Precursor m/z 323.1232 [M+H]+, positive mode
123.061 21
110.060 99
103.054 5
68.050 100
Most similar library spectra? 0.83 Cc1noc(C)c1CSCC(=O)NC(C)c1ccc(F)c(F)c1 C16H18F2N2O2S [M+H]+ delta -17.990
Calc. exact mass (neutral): 322.1151
State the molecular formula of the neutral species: C16H19FN2O2S
Note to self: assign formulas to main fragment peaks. 123.061 C8H8F+; 110.060 C6H8NO+; 103.054 C8H7+; 68.050 C4H6N+
Annotated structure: Cc1noc(C)c1CSCC(=O)NCCc1ccc(F)cc1
Instrument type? Bruker timsTOF Pro 2
Which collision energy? 40 eV
Collision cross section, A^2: 164.8
